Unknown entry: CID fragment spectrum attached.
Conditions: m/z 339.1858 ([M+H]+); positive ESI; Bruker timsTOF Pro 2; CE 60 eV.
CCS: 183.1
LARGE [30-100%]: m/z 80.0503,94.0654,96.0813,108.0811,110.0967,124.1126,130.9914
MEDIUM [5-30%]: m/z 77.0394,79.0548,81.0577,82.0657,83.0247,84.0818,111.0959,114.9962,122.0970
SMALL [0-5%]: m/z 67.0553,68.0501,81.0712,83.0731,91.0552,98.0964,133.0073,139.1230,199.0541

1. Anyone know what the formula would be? C16H26N4O2S
2. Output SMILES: CN1CCCC12CCN(S(=O)(=O)c1cnn(C3CCCC3)c1)C2
